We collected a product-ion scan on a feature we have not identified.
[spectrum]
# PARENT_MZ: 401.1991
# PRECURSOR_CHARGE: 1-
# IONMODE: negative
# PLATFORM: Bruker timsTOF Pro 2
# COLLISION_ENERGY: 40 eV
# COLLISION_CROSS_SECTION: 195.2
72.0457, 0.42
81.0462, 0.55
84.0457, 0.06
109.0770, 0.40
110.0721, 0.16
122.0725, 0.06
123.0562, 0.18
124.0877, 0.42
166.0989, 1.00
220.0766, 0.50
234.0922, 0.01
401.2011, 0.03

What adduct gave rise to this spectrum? [M-H]-. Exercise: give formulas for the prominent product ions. 220.0766 C15H10NO-, 166.0989 C8H12N3O-, 124.0877 C6H10N3-, 81.0462 C4H5N2-, 72.0457 C3H6NO-. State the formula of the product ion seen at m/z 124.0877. C6H10N3-. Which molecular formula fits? C24H26N4O2. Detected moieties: amide; methoxy; benzene ring; indole; pyrazole. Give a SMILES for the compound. c1(-c2ccc(OC)cc2)[nH]c2ccccc2c1CCC(=O)N(C)Cc1cnn(C)c1.
